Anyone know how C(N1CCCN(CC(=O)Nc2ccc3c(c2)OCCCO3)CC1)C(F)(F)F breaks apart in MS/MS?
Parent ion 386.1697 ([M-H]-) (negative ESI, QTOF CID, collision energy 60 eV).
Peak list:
(78.0347,16);
(106.0295,37);
(107.0380,65);
(120.0446,60);
(133.0534,23);
(134.0244,73);
(134.0605,29);
(136.0393,29);
(146.0245,14);
(147.0321,40);
(148.0415,23);
(160.0399,100);
(171.0254,13);
(187.0657,19);
(190.0523,23);
(205.0757,32)
Collision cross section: 195.4
